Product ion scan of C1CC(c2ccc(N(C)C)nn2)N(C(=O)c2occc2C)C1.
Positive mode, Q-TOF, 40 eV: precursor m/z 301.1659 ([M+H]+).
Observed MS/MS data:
over 30%: 161.095 / 176.119 [C10H14N3+]
5 to 30%: 106.065 [C7H8N+] / 109.029 [C6H5O2+] / 131.061 [C8H7N2+] / 132.069 [C8H8N2+] / 133.077 [C8H9N2+] / 160.088 [C9H10N3+] / 174.103 [C10H12N3+]
up to 5%: 118.053 [C7H6N2+] / 132.081 [C9H10N+] / 163.109
Collision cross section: 170.8
